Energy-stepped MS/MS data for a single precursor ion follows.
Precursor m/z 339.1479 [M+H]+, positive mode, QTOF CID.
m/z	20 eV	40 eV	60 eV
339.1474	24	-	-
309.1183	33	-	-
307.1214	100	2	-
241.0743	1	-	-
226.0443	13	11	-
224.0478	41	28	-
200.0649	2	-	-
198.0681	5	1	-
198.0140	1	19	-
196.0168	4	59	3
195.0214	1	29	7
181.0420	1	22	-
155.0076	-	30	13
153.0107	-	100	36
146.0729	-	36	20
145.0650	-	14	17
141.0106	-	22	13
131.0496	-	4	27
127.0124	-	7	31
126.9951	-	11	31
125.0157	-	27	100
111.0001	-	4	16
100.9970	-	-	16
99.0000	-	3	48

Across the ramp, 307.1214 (C16H20ClN2O2+) is the base peak at the low end and 125.0157 (C7H6Cl+) at the high end.
FRAGMENTS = 307.1214 C16H20ClN2O2+; 224.0478 C11H11ClNO2+; 196.0168 C9H7ClNO2+; 195.0214 C10H8ClO2+; 181.0420 C10H10ClO+; 153.0107 C8H6ClO+; 145.0650 C10H9O+; 141.0106 C7H6ClO+
FORMULA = C17H23ClN2O3
SMILES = COC1(CNC(=O)N2CCC(Oc3ccccc3Cl)C2)CCC1
NAME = 3-(2-chlorophenoxy)-N-[(1-methoxycyclobutyl)methyl]pyrrolidine-1-carboxamide
